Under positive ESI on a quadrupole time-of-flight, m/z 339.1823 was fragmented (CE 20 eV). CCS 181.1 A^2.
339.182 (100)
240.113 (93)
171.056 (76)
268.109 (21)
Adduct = [M+H]+
Candidate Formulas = C19H22N4O2 (+2.2 ppm), C15H30O6S (-3.8 ppm), C14H28FN2O4P (-6.1 ppm), C24H22N2 (-9.7 ppm); 38 CHNOPSFCl formulas within 10 ppm
Formula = C19H22N4O2
Precursor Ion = C19H23N4O2+
Fragments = 268.109 C15H14N3O2+; 240.113 C14H14N3O+; 171.056 C10H7N2O+
Smiles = C=CCN(C)C(=O)C1CCCN1C(=O)c1cncn1-c1ccccc1
Name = N-methyl-1-(1-phenyl-1H-imidazole-5-carbonyl)-N-(prop-2-en-1-yl)pyrrolidine-2-carboxamide
